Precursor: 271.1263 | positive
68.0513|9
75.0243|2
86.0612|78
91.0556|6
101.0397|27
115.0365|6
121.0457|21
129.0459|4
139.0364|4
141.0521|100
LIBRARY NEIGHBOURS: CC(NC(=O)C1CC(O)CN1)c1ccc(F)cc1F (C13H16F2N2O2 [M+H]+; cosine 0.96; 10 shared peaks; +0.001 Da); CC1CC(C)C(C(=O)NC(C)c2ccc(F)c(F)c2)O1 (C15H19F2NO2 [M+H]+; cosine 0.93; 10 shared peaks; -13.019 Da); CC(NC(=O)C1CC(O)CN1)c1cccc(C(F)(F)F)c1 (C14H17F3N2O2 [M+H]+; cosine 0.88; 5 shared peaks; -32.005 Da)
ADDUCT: [M+H]+
NEUTRAL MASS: 270.1180
FORMULA: C13H16F2N2O2
FRAGMENTS: 141.0521 C8H7F2+, 139.0364 C8H5F2+, 115.0365 C6H5F2+, 86.0612 C4H8NO+, 68.0513 C4H6N+
SMILES: CC(NC(=O)C1CC(O)CN1)c1ccc(F)c(F)c1
INSTRUMENT: Bruker timsTOF Pro 2
COLLISION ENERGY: 40 eV
CCS: 166.4
